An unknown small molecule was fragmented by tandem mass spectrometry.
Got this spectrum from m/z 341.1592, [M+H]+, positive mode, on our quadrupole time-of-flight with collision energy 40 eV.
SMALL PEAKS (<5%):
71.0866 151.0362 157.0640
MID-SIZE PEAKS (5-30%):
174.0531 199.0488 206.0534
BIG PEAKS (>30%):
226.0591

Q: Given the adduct [M+H]+, what is the neutral mass? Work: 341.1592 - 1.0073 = 340.1519 Da.
For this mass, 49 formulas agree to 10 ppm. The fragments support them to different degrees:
C11H17FN10O2 -0.2 ppm, 100%
C12H21N8O2P -1.7 ppm, 100%
C16H19F3N4O +2.4 ppm, 100%
C14H16N10O +3.1 ppm, 100%
C14H24N6S2 +4.5 ppm, 100%
No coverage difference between C16H19F3N4O and C14H16N10O was observed; formula = C16H19F3N4O (+2.4 ppm, RDBE 8).
Interpreting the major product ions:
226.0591 C10H7F3N3+, loss of C6H13NO
174.0531 C8H7F3N+, loss of C8H13N3O
Substructure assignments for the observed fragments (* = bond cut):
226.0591 *C(c1cccc(C(F)(F)F)c1)c1nnc[nH]1
174.0531 *NC(*)c1cccc(C(F)(F)F)c1
The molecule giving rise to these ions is CC(C)C(C)C(=O)NC(c1cccc(C(F)(F)F)c1)c1nnc[nH]1 (C16H19F3N4O).
